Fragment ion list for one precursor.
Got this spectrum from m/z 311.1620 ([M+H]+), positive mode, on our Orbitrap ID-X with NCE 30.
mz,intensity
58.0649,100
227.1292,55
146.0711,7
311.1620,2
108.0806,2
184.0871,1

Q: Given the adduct [M+H]+, what is the neutral mass? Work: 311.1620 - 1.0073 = 310.1547 Da.
Candidates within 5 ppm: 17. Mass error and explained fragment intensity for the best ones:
C13H27FN2OS2 -0.5 ppm, 94%
C16H18N6O +1.7 ppm, 100%
C13H19FN6O2 -2.0 ppm, 66%
C12H23FN2O6 +2.3 ppm, 94%
m/z 146.0711 fits C16H18N6O (as C8H8N3+) and rules out C12H23FN2O6.
C16H18N6O was retained as the molecular formula: +1.7 ppm, RDBE 11, best fragment agreement.
MS2 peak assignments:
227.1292 C13H15N4+, loss of C3H4N2O
146.0711 C8H8N3+, loss of C8H11N3O
58.0649 C3H8N+, loss of C13H11N5O
Q: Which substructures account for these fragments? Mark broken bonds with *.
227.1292 *CN1CC2CN(c3ccc(C#N)cn3)CC2C1
146.0711 *CN(C*)c1ccc(C#N)cn1
Pretty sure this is C1C2CN(Cc3nnc(C)o3)CC2CN1c1ccc(C#N)cn1 - formula checks out as C16H18N6O.
